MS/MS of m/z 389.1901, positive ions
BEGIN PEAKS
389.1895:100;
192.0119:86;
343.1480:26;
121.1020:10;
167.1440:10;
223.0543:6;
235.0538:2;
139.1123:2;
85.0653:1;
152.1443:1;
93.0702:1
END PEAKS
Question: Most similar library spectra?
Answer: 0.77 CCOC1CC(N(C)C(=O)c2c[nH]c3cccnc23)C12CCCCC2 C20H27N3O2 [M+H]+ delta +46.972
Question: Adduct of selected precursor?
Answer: [M+H]+
Question: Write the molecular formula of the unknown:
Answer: C21H28N2O3S
Question: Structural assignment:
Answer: CCOC1CC(N(C)C(=O)c2ccc3c(c2)NC(=O)CS3)C12CCCCC2
Question: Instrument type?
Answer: Bruker timsTOF Pro 2
Question: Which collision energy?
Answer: 20 eV
Question: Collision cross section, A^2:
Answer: 198.7
